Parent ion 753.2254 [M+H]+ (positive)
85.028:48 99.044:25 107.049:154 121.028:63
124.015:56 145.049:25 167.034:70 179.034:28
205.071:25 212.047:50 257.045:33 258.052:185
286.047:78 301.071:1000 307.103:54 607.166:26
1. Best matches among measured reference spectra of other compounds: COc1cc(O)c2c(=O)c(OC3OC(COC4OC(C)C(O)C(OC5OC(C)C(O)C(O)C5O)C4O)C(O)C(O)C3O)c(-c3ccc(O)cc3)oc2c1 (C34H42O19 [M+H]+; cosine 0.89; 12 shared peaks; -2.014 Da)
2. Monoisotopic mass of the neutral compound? 752.2164
3. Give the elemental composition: C34H40O19
4. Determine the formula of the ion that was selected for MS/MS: C34H41O19+
5. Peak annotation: 301.071 C16H13O6+, 286.047 C15H10O6+, 258.052 C14H10O5+, 167.034 C8H7O4+, 107.049 C7H7O+
6. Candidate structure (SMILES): COc1cc(O)c2c(=O)c(OC3OC(COC(=O)CC(C)(O)CC(=O)O)C(OC4OC(C)C(O)C(O)C4O)C(O)C3O)c(-c3ccc(O)cc3)oc2c1
7. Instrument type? Orbitrap ID-X, MSn scans merged into one pseudo-MS2
8. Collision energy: merged NCE 15/20/40/60
